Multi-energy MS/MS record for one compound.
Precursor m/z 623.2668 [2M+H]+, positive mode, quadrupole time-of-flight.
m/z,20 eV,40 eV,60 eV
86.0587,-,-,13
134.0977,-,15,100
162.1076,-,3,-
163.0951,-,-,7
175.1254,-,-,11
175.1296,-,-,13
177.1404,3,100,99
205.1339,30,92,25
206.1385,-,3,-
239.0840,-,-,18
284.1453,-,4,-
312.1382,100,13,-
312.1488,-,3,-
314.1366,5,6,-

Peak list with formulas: 239.0840 C11H15N2O2S+, 205.1339 C12H17N2O+, 134.0977 C9H12N+, 86.0587 C4H8NO+
Based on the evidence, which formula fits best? C14H21N3O3S
Structure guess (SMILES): CCNS(=O)(=O)N1CCCNC(=O)C1Cc1ccccc1
